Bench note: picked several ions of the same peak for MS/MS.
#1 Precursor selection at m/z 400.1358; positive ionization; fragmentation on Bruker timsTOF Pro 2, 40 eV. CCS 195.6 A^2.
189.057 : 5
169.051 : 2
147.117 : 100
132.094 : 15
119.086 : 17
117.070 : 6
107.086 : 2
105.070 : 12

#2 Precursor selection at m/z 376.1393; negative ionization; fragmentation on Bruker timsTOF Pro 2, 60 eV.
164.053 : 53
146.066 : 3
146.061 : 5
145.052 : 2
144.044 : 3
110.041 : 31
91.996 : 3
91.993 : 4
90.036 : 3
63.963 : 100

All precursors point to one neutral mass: 377.1466 from 400.1358 as [M+Na]+, 377.1466 from 376.1393 as [M-H]-.
Question: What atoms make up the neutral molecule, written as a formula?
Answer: C20H24FNO3S
Question: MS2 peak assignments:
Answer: from the [M-H]- precursor, 164.053 C9H7FNO-; 146.061 C9H8NO-; 110.041 C6H5FN-; 91.993 C2H4O2S-; 63.963 O2S-
Question: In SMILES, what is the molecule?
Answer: CC(C(=O)Nc1ccccc1F)S(=O)(=O)Cc1ccc(C(C)(C)C)cc1
Question: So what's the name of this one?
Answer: 2-[(4-tert-butylphenyl)methanesulfonyl]-N-(2-fluorophenyl)propanamide
